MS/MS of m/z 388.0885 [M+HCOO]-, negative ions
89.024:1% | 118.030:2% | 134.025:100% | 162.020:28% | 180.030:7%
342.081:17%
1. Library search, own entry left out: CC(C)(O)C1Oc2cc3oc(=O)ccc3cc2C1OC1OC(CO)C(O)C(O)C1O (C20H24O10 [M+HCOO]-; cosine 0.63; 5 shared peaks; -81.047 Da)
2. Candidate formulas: C14H17NO9 (-0.1 ppm), C12H17ClF3N3O3 (-2.2 ppm), C13H12F3N5O3 (+3.1 ppm); 41 CHNOPSFCl formulas within 5 ppm
3. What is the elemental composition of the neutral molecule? C14H17NO9
4. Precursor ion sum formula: C15H18NO11-
5. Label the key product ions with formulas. 180.030 C8H6NO4-; 162.020 C8H4NO3-; 134.025 C7H4NO2-
6. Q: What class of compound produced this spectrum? Organic oxygen compounds > Organooxygen compounds > Carbohydrates and carbohydrate conjugates
7. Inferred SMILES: O=C1C(OC2OC(CO)C(O)C(O)C2O)Oc2ccccc2N1O
8. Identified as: DIBOA beta-D-glucoside
9. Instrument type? Orbitrap ID-X
10. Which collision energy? 20% (normalized)
